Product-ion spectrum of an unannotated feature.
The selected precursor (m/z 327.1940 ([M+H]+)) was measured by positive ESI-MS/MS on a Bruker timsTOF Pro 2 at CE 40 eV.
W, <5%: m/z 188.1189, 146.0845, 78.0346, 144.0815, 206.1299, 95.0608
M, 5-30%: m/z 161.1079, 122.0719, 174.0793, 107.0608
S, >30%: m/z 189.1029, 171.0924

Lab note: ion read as [M+H]+, so M = 327.1940 - 1.0073 = 326.1867 Da.
Neutral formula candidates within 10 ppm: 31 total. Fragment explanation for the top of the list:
C14H23FN6O2 +0.2 ppm, 82%
C15H27N4O2P -1.3 ppm, 84%
C16H27ClN4O -1.9 ppm, 26%
C17H22N6O +3.7 ppm, 98%
C14H26N6OS -6.6 ppm, 82%
Of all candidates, C17H22N6O explains the product ions best (+3.7 ppm, RDBE 10).
Subformula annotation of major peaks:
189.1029 C11H13N2O+, loss of C6H10N4
188.1189 C11H14N3+, loss of C6H9N3O
171.0924 C11H11N2+, loss of C6H12N4O
161.1079 C10H13N2+, loss of C7H10N4O
146.0845 C9H10N2+, loss of C8H13N4O
122.0719 C6H8N3+, loss of C11H15N3O
107.0608 C6H7N2+, loss of C11H16N4O
Answer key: (3S,4S)-4-methyl-1-(pyridin-2-yl)-N-[1-(4H-1,2,4-triazol-3-yl)cyclobutyl]pyrrolidine-3-carboxamide (C17H22N6O); SMILES CC1CN(c2ccccn2)CC1C(=O)NC1(c2nnc[nH]2)CCC1
